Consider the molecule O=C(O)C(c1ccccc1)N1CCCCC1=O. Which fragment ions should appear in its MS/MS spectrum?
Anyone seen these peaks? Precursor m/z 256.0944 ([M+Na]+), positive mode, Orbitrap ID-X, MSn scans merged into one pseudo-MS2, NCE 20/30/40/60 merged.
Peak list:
| m/z | rel. int. |
|---|---|
| 45.033 | 3 |
| 122.057 | 41 |
| 157.026 | 2 |
| 256.094 | 100 |
